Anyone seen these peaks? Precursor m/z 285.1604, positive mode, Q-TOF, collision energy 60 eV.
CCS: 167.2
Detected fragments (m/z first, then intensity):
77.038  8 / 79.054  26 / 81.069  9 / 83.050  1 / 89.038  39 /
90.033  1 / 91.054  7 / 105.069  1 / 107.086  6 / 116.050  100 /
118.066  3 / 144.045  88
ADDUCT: [M+H]+
FORMULA: C17H20N2O2
NAME: N-[3-(hydroxymethyl)bicyclo[2.2.1]heptan-2-yl]-1H-indole-3-carboxamide
SMILES: O=C(NC1C2CCC(C2)C1CO)c1c[nH]c2ccccc12
